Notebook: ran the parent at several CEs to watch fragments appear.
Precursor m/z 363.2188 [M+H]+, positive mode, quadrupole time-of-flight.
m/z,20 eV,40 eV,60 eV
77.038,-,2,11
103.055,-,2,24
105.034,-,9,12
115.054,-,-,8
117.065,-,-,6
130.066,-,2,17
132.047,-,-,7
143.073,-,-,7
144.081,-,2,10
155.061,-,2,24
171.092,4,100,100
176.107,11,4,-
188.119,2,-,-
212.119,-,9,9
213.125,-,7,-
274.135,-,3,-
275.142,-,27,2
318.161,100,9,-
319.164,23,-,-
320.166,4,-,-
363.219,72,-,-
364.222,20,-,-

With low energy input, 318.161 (C20H20N3O+) is the prominent product ion; with high energy input, 171.092 (C11H11N2+) is.
Fragment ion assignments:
318.161 C20H20N3O+; 176.107 C11H14NO+; 171.092 C11H11N2+; 155.061 C10H7N2+; 130.066 C9H8N+; 105.034 C7H5O+; 103.055 C8H7+; 77.038 C6H5+
Deduce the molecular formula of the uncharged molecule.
C22H26N4O
Top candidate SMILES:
CC(NCc1cccc(-c2cnn(C)c2)c1)c1ccc(C(=O)N(C)C)cc1
Which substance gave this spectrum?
N,N-dimethyl-4-[1-({[3-(1-methyl-1H-pyrazol-4-yl)phenyl]methyl}amino)ethyl]benzamide
